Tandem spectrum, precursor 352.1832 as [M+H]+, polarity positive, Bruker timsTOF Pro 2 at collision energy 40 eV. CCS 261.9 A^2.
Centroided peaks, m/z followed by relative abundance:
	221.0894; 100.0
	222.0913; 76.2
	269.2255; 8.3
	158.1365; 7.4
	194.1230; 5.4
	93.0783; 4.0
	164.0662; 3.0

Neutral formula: C18H23F2N3O2. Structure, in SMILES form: Cc1nn(-c2ccc(F)cc2F)c(C)c1CNCC1(O)CCOCC1.
